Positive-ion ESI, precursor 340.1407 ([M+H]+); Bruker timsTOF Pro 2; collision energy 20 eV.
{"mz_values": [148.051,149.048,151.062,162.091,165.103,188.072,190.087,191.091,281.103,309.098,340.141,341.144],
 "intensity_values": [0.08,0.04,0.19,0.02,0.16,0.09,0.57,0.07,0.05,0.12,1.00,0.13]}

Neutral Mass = 339.1331
Candidate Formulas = C10H22F4N3O3P (-0.2 ppm), C17H17N5O3 (+0.8 ppm), C13H23ClFN3O4 (-7.9 ppm), C11H21F4NO6 (+8.6 ppm); 49 CHNOPSFCl formulas within 10 ppm
Formula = C17H17N5O3
Groups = lactam, methoxy, benzene ring, pyrimidine
Smiles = COc1ccc(N2CC(Nc3ncnc4onc(C)c34)CC2=O)cc1
